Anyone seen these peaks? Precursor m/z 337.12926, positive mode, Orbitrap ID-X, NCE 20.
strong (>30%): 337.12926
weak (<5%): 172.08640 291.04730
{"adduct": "[M+H]+", "candidate_formulas": "C18H16N4O3 (-0.8 ppm), C11H22ClN6O2P (-3.1 ppm), C17H20O7 (+3.2 ppm), C13H24F4OS2 (+4.5 ppm); 34 CHNOPSFCl formulas within 5 ppm", "formula": "C18H16N4O3", "precursor_ion": "C18H17N4O3+", "rdbe": "13", "groups": "amide; benzene ring; pyridine; pyrazole", "smiles": "n1cc(CNC(=O)c2ccc3c(c2)OCO3)ccc1-c1cnn(C)c1"}
